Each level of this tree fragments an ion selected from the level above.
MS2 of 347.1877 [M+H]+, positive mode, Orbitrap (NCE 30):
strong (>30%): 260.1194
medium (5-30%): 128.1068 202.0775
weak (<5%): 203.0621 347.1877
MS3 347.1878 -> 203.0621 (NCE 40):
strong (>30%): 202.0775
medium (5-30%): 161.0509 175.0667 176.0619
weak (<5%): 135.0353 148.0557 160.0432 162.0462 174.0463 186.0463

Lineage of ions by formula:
C18H24FN4O2+ -(C7H16N2O)-> C11H8FN2O+
Formula: C18H23FN4O2
Smiles: Cc1nc2cc(F)cc(C(=O)NC(C)CN3CCOCC3)c2nc1C
